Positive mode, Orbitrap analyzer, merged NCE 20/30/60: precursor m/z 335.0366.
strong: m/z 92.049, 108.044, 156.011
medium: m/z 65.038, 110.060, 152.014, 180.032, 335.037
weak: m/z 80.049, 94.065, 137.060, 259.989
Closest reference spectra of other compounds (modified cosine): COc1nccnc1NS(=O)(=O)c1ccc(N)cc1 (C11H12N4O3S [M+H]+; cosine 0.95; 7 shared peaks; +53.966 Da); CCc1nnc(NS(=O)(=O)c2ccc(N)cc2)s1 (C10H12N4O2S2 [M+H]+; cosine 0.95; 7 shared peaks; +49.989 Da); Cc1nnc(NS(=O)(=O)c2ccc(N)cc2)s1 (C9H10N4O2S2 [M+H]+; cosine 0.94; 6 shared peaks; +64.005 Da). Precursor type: [M+H]+. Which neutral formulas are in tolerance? C14H11ClN4O2S (+0.6 ppm), C14H8ClF5N2 (-0.9 ppm), C12H13ClFN2O4P (+2.3 ppm), C17H4F2N4O2 (-2.7 ppm), C9H11ClF4N4OS (+4.5 ppm); 59 CHNOPSFCl formulas within 5 ppm. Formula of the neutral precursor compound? C14H11ClN4O2S. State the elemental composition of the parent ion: C14H12ClN4O2S+. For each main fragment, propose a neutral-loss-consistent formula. 180.032 C8H7ClN3+, 156.011 C6H6NO2S+, 92.049 C6H6N+. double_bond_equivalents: 11. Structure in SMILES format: Nc1ccc(S(=O)(=O)Nc2cnc3c(Cl)cccc3n2)cc1. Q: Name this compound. Chlorsulfaquinoxaline.
